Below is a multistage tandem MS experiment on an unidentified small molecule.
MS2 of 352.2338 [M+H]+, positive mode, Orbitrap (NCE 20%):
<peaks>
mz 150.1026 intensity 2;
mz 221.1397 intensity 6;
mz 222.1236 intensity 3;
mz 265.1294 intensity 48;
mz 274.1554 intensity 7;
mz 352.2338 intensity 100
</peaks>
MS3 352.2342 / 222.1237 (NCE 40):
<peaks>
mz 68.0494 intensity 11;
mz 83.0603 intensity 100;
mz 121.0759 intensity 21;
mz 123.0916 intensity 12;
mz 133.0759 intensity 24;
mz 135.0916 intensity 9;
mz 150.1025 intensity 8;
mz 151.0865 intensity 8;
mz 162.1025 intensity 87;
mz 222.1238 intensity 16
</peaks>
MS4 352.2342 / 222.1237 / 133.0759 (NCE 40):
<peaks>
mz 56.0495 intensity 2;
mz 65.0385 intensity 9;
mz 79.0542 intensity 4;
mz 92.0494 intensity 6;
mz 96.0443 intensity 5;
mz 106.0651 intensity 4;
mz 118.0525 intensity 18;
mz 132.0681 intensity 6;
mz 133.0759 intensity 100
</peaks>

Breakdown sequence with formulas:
C17H30N5O3+, minus C6H14N2O gives C11H16N3O2+, minus C3H7NO2 gives C8H9N2+
FORMULA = C17H29N5O3
SMILES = COCC(=O)NC1CN(C(=O)N(C)CC(C)C)CC1c1nccn1C
